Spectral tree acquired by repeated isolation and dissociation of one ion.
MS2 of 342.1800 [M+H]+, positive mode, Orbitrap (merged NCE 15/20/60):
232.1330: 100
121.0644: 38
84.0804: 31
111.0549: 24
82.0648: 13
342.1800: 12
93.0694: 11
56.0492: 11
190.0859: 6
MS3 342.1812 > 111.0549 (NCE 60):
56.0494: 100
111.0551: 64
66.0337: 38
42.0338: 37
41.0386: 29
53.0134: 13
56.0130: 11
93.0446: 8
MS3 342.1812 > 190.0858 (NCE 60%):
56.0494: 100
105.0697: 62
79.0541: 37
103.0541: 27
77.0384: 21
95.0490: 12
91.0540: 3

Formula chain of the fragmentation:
C19H24N3O3+ -(C14H17NO2)-> C5H7N2O+
C19H24N3O3+ -(C8H12N2O)-> C11H12NO2+
FORMULA	C19H23N3O3
SMILES	c1nc(OC2CCN(C(=O)C(C)Oc3ccccc3)CC2)ncc1C
